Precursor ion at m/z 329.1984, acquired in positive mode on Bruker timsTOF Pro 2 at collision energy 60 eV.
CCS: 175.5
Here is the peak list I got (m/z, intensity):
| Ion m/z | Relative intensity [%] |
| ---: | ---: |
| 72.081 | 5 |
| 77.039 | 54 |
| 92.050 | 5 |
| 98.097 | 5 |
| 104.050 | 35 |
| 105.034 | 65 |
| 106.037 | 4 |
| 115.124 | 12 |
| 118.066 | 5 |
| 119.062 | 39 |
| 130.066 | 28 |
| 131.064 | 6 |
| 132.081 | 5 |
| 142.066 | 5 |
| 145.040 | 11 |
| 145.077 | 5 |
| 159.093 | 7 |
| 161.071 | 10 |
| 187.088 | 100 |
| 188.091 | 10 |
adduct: [M+H]+
neutral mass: 328.1899
precursor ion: C18H25N4O2+
formula: C18H24N4O2
groups: amide; tertiary amine; benzene ring; piperazine
smiles: CC1CN(C)CCN1C(=O)CCCc1nnc(-c2ccccc2)o1
